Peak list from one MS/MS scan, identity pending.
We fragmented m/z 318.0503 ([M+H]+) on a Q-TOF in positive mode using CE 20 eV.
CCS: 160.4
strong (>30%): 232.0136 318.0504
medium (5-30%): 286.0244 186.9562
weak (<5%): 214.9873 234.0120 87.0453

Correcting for [M+H]+, the parent compound comes out at 318.0503 - 1.0073 = 317.0430 Da.
Allowing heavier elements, C13H17BrFNO2 fits at +1.1 ppm (RDBE 5).
The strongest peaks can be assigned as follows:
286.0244 C12H14BrFNO+, loss of methanol (CH4O)
232.0136 C9H12BrFN+, loss of C4H6O2
214.9873 C9H9BrF+, loss of C4H9NO2
186.9562 C7H5BrF+, loss of C6H13NO2
Substructure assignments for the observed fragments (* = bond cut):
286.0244 *CCC(=O)NCCCc1ccc(Br)cc1F
232.0136 *NCCCc1ccc(Br)cc1F
214.9873 *CCCc1ccc(Br)cc1F
186.9562 *Cc1ccc(Br)cc1F
Conclusion: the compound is COCCC(=O)NCCCc1ccc(Br)cc1F, formula C13H17BrFNO2.
